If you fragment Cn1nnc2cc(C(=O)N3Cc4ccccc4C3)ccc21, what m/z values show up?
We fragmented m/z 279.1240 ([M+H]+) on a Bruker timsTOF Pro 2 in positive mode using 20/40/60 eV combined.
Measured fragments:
77.0388 : 0.13 [C6H5+]
78.0340 : 0.11
91.0545 : 0.57 [C7H7+]
104.0498 : 0.24 [C7H6N+]
117.0577 : 0.19 [C8H7N+]
118.0652 : 0.25 [C8H8N+]
119.0495 : 0.19
128.0495 : 0.07 [C9H6N+]
132.0449 : 0.55 [C8H6NO+]
146.0605 : 0.54 [C9H8NO+]
160.0511 : 0.39 [C8H6N3O+]
279.1250 : 1.00 [C16H15N4O+]
Ion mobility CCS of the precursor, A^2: 167.4
